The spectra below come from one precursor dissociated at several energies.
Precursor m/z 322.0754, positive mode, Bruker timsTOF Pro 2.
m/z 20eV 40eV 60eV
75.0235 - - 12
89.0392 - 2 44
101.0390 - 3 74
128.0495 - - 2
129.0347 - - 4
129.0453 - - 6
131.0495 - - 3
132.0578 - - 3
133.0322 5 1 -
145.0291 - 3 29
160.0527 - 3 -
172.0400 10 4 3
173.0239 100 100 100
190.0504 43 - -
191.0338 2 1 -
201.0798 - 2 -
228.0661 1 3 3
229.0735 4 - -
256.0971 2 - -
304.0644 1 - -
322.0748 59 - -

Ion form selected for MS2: [M+H]+
Fragment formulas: 190.0504 C10H8NO3+; 173.0239 C10H5O3+; 145.0291 C9H5O2+; 101.0390 C8H5+
MolecularFormula: C15H15NO5S
Proposed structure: CC1(NC(=O)c2cc3ccccc3oc2=O)CCS(=O)(=O)C1
